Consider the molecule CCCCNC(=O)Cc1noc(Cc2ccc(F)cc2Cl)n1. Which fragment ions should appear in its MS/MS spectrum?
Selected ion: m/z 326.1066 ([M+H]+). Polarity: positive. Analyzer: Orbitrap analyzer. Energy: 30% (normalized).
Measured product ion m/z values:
mz 57.070 intensity 41; mz 69.045 intensity 34; mz 74.096 intensity 93; mz 97.040 intensity 42; mz 100.050 intensity 43; mz 111.092 intensity 9; mz 129.102 intensity 17; mz 130.086 intensity 11; mz 143.006 intensity 100; mz 156.113 intensity 28; mz 157.097 intensity 8; mz 158.017 intensity 8; mz 188.027 intensity 14; mz 227.038 intensity 66; mz 243.033 intensity 13; mz 252.033 intensity 96; mz 253.017 intensity 19; mz 270.044 intensity 25; mz 308.096 intensity 10; mz 326.106 intensity 10
